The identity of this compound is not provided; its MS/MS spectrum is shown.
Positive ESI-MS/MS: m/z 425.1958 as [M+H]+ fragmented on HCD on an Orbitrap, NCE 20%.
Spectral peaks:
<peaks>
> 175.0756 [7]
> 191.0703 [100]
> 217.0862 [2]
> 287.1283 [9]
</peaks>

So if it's [M+H]+, the molecule itself is 425.1958 - 1.0073 = 424.1885 Da.
At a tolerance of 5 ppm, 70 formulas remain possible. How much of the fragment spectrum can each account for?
C25H28O6 -0.2 ppm, 100%
C23H30F2O3S +0.4 ppm, 100%
C18H28N6O4S -1.8 ppm, 100%
C22H29FO7 -2.8 ppm, 100%
Result: C25H28O6 (-0.2 ppm, RDBE 12). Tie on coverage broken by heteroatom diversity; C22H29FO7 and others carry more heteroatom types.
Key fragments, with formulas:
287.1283 C17H19O4+, loss of C8H10O2
191.0703 C11H11O3+, loss of C14H18O3
175.0756 C11H11O2+, loss of C14H18O4
Best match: FLLL31 (C25H28O6), SMILES COc1ccc(C=CC(=O)C(C)(C)C(=O)C=Cc2ccc(OC)c(OC)c2)cc1OC
